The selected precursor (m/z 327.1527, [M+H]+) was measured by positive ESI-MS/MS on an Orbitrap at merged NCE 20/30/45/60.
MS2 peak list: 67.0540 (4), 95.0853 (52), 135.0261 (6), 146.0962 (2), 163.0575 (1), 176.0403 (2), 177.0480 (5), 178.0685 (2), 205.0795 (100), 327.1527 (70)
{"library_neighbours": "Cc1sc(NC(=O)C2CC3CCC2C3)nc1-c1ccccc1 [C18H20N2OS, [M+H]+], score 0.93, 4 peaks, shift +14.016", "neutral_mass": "326.1453", "formula": "C19H22N2OS", "precursor_ion": "C19H23N2OS+", "fragments": "205.0795 C11H13N2S+; 177.0480 C9H9N2S+; 95.0853 C7H11+; 67.0540 C5H7+", "groups": "amide; benzene ring; thiazole", "smiles": "CCc1ccc(-c2csc(NC(=O)C3CC4CCC3C4)n2)cc1"}
